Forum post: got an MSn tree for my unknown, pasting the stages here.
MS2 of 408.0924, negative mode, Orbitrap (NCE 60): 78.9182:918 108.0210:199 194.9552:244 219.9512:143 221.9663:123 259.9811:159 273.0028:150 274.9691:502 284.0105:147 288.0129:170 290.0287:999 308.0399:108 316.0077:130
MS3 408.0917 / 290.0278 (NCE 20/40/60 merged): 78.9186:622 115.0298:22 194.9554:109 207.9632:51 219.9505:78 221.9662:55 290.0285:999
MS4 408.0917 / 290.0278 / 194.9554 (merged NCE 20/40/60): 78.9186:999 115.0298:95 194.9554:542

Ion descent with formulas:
C18H23BrN3O3-, minus C5H10O3 gives C13H13BrN3-, minus C6H9N gives C7H4BrN2-
ADDUCT: [M-H]-
FORMULA: C18H24BrN3O3
SMILES: CC(C)(C)OC(=O)N1C2CCC(C2)C1C(=O)Nc1ccc(Br)cc1N
